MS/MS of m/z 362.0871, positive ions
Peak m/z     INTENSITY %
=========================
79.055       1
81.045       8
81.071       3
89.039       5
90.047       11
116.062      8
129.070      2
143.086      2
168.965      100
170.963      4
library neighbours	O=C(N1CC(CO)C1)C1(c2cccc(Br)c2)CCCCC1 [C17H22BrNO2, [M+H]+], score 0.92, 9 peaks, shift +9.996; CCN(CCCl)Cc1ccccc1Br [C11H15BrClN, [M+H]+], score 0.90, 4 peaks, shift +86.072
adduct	[M+H]+
formula	C17H20BrN3O
fragments	168.965 C7H6Br+, 90.047 C7H6+, 81.045 C4H5N2+
groups	amide; benzene ring; imidazole; aryl bromide
smiles	O=C(NCc1ncc[nH]1)C1(c2cccc(Br)c2)CCCCC1
instrument	Bruker timsTOF Pro 2
collision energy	60 eV
ccs	180.7
